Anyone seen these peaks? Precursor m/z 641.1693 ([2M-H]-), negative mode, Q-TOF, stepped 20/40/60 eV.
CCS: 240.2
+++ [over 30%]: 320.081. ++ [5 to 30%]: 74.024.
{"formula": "C15H16ClN3O3", "groups": "carboxylic acid; amide; benzene ring; pyrazole; aryl chloride", "smiles": "Cc1nn(-c2ccc(Cl)cc2)c(C)c1CC(=O)NCC(=O)O"}
